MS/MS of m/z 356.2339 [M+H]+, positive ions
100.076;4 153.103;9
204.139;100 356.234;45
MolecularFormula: C21H29N3O2. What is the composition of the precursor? C21H30N3O2+. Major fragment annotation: 204.139 C13H18NO+, 153.103 C8H13N2O+, 100.076 C5H10NO+. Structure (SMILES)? CN(C)Cc1cc(OC2CCN(CC(O)Cc3ccccc3)C2)ccn1. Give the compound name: 1-[3-({2-[(dimethylamino)methyl]pyridin-4-yl}oxy)pyrrolidin-1-yl]-3-phenylpropan-2-ol. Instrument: Bruker timsTOF Pro 2. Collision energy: 20 eV. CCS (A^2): 181.4.
